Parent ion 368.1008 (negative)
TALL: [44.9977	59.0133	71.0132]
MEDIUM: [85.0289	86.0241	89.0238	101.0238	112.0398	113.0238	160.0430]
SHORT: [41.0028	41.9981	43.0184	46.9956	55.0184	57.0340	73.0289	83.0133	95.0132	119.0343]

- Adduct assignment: [M+HCOO]-
- Anyone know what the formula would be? C12H21NO7S
- Fragmentation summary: 71.0132 C3H3O2-, 59.0133 C2H3O2-, 44.9977 CHO2-
- Diagnostic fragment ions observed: 113.0238 = hexuronic-acid or hexose ring fragment; 59.0133 = acetate or sugar cross-ring ion
- Assigned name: Entadamide-a-beta-d-glucopyranoside
- Canonical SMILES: CSC=CC(=O)NCCOC1OC(CO)C(O)C(O)C1O
- Family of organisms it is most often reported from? Fabaceae
- Instrument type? Orbitrap ID-X
- Energy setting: NCE 60%
